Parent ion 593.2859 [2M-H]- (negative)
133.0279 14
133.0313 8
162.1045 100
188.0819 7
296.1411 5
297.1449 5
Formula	C17H19N3O2
Groups	amide; phenol; benzene ring; pyrimidine
Smiles	Cc1ccnc(C(NC(=O)Cc2ccc(O)cc2)C2CC2)n1
Instrument	Bruker timsTOF Pro 2
Collision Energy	60 eV
Ccs	237.6
